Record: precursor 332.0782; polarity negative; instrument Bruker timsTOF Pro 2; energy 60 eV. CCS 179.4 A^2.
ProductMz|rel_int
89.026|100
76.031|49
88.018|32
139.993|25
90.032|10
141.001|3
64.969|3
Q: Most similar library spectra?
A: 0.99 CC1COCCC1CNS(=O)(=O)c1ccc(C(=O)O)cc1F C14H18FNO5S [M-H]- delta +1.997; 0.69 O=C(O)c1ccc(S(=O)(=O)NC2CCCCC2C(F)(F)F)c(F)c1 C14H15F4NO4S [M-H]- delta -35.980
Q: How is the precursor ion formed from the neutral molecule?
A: [M-H]-
Q: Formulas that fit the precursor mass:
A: C11H18F3NO5S (-0.9 ppm), C12H11F4N5O2 (+1.8 ppm), C14H17F2NO4S (+2.5 ppm), C11H19Cl2F2N3O2 (+9.7 ppm); 74 CHNOPSFCl formulas within 10 ppm
Q: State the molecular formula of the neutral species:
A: C14H17F2NO4S
Q: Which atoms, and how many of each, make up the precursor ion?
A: C14H16F2NO4S-
Q: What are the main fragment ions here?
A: 139.993 C6H4O2S-, 76.031 C6H4-
Q: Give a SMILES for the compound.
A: O=C(O)c1ccc(S(=O)(=O)NCC2CCCC(F)C2)c(F)c1
